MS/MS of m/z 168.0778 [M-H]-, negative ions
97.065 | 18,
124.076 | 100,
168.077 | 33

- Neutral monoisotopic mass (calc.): 169.0851
- Molecular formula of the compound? C7H11N3O2
- Structural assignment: Cc1nnc(CCC(=O)O)n1C
- Instrument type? Orbitrap ID-X
- Collision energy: NCE 20/30/60 merged
